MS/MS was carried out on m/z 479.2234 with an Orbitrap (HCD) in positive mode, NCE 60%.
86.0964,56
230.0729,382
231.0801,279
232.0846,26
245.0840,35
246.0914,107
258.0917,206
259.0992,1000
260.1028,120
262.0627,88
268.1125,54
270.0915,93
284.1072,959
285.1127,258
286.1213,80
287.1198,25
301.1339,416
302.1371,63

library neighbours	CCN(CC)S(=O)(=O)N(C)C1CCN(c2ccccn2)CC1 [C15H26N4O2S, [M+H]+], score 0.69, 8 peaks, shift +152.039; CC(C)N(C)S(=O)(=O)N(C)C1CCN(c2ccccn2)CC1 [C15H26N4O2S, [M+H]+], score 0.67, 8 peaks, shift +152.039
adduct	[M]+
neutral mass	479.2243
formula	C27H33N3O3S
precursor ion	C27H33N3O3S+
